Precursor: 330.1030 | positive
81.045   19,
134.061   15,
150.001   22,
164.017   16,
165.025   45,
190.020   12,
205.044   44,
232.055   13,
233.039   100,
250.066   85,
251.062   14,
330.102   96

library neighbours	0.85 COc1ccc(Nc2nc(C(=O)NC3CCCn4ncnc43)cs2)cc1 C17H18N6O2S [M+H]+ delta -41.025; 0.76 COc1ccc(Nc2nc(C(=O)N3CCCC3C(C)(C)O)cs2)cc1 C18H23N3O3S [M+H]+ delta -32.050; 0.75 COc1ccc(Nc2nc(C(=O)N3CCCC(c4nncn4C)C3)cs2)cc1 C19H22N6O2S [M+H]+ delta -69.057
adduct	[M+H]+
neutral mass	329.0946
candidate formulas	C14H20ClN3O2S (-2.3 ppm), C15H15N5O2S (+3.3 ppm), C14H17ClFN3O3 (+4.5 ppm), C11H19Cl2F2N5 (-8.6 ppm), C9H20N3O8P (-9.4 ppm); 64 CHNOPSFCl formulas within 10 ppm
formula	C15H15N5O2S
fragments	250.066 C11H12N3O2S+, 233.039 C11H9N2O2S+, 232.055 C11H10N3OS+, 205.044 C10H9N2OS+, 81.045 C4H5N2+
smiles	COc1ccc(Nc2nc(C(=O)NCc3ncc[nH]3)cs2)cc1
name	N-[(1H-imidazol-2-yl)methyl]-2-[(4-methoxyphenyl)amino]-1,3-thiazole-4-carboxamide
instrument	Bruker timsTOF Pro 2
collision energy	stepped 20/40/60 eV
ccs	185.3
